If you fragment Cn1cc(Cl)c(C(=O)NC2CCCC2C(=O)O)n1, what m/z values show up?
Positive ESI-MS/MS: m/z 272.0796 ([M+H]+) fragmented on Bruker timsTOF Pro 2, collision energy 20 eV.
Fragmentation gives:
strong (>30%): 95.0492 160.0278 254.0694
medium (5-30%): 143.0014
weak (<5%): 272.0818
Ion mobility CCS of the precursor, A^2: 154.9
